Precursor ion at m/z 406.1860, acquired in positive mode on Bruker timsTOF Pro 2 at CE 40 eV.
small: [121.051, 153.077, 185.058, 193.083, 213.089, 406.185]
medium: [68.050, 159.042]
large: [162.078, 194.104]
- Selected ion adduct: [M+H]+
- Formula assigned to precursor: C20H23F3N5O+
- To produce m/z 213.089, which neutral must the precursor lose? C8H11N5O
- Top-ranked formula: C20H22F3N5O
- 2D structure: COCc1cc(N(C)C2CCCC2c2ccc(C(F)(F)F)cc2)n2ncnc2n1
